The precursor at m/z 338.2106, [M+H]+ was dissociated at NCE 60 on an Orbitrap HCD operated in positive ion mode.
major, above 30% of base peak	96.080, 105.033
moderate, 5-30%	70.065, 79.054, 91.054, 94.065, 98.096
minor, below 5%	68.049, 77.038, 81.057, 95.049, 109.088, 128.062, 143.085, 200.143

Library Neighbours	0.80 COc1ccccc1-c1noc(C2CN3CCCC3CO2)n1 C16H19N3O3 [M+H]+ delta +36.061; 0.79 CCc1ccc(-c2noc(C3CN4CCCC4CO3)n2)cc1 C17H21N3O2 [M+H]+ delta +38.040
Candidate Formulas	C17H28ClN5 (0.0 ppm), C12H25F2N7O2 (-1.4 ppm), C22H27NO2 (-2.5 ppm), C13H29FN5O2P (-2.9 ppm), C15H27N7S (-4.6 ppm); 13 CHNOPSFCl formulas within 5 ppm
Formula	C22H27NO2
Precursor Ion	C22H28NO2+
Fragments	105.033 C7H5O+, 98.096 C6H12N+, 96.080 C6H10N+, 95.049 C6H7O+, 94.065 C6H8N+, 91.054 C7H7+, 79.054 C6H7+, 70.065 C4H8N+
Diagnostic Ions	105.033 = benzoyl; 91.054 = benzyl/tropylium
Class	Organooxygen compounds / Carbonyl compounds
Name	lobeline
Smiles	CN1C(CC(=O)c2ccccc2)CCCC1CC(O)c1ccccc1
Main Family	Campanulaceae
